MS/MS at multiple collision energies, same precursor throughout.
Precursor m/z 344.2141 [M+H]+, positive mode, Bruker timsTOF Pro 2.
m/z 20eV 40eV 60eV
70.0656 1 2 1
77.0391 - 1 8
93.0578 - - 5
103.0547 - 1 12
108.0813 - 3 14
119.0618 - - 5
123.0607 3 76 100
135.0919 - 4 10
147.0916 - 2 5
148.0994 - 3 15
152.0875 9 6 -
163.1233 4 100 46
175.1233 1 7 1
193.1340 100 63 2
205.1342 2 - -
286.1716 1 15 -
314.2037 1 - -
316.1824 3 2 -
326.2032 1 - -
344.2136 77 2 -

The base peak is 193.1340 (C11H17N2O+) when the collision energy is low and 123.0607 (C8H8F+) when it is high.
State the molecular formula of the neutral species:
C20H26FN3O
Q: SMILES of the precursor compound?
CCn1cnc2c1CCN(Cc1cccc(C)c1F)C21CCOCC1
